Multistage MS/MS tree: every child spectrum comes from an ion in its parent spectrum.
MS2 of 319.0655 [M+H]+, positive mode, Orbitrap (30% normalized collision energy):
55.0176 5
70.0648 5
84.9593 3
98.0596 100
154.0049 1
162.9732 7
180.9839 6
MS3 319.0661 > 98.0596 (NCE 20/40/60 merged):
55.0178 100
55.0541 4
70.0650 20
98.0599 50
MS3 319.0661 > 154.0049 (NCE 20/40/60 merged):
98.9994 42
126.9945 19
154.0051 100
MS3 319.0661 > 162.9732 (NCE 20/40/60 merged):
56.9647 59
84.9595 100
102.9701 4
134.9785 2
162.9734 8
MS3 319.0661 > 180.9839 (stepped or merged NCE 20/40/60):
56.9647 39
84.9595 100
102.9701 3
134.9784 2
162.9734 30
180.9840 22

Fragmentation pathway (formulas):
C13H14ClF2N2O3+ -(C8H6ClF2NO2)-> C5H8NO+
C13H14ClF2N2O3+ -(C6H9F2NO2)-> C7H5ClNO+
Formula: C13H13ClF2N2O3
Smiles: c1(OC(F)F)cc(Cl)ccc1NC(=O)C1CCCC(=O)N1
